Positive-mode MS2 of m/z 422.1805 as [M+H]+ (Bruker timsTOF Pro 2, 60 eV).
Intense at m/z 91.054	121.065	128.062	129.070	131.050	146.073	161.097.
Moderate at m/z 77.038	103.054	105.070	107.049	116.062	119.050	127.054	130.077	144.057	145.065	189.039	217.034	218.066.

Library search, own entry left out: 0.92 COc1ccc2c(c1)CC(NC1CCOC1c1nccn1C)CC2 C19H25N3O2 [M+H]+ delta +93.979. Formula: C20H22F3N5O2. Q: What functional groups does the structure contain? methoxy; tertiary amine; benzene ring; pyrrolidine; pyrimidine; trifluoromethyl. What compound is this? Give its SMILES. CCOc1cc(CN2CCCC2c2cccc(OC)c2)nc2nc(C(F)(F)F)nn12.
